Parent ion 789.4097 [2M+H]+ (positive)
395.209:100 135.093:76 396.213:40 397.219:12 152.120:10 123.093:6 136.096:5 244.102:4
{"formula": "C22H26N4O3", "fragments": "395.209 C22H27N4O3+, 152.120 C8H14N3+, 135.093 C8H11N2+, 123.093 C7H11N2+", "smiles": "CCOc1cc2c(c3[nH]c(C(=O)NCc4ccc(N(C)C)nc4)cc13)OC(C)C2", "instrument": "Bruker timsTOF Pro 2", "collision_energy": "60 eV", "ccs": "272.7"}
